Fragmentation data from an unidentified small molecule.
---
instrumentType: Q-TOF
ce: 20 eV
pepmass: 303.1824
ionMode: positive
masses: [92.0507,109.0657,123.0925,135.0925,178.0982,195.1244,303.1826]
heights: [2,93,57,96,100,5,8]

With [M+H]+ as the ion type, we get M = 303.1824 - 1.0073 = 302.1751.
Formula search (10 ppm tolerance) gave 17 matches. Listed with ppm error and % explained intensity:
C9H22N10S +0.5 ppm, 100%
C16H22N4O2 +2.8 ppm, 100%
C11H23ClN8 +5.6 ppm, 100%
Coverage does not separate C16H22N4O2 from C9H22N10S; the formula is C16H22N4O2 (+2.8 ppm, RDBE 8).
Consistent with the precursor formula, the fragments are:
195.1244 C9H15N4O+, loss of C7H8O
178.0982 C9H12N3O+, loss of C7H11NO
135.0925 C8H11N2+, loss of C8H12N2O2
123.0925 C7H11N2+, loss of C9H12N2O2
109.0657 C7H9O+, loss of C9H14N4O
Explained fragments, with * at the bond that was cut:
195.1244 *NC(=O)NCc1cccnc1N(C)C
178.0982 *C(=O)NCc1cccnc1N(C)C
135.0925 *Cc1cccnc1N(C)C
123.0925 *c1cccnc1N(C)C
Matched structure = 1-{[2-(dimethylamino)pyridin-3-yl]methyl}-3-[1-(5-methylfuran-2-yl)ethyl]urea, C16H22N4O2, Cc1ccc(C(C)NC(=O)NCc2cccnc2N(C)C)o1
